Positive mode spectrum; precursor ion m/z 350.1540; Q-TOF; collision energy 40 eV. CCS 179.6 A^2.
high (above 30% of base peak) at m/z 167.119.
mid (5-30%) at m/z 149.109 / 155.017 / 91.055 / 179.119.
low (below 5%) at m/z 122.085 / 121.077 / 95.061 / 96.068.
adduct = [M+H]+
formula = C17H23N3O3S
name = 4-methyl-N-{[(2R,3S)-2-(1-methyl-1H-imidazol-2-yl)oxan-3-yl]methyl}benzene-1-sulfonamide
smiles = Cc1ccc(S(=O)(=O)NCC2CCCOC2c2nccn2C)cc1
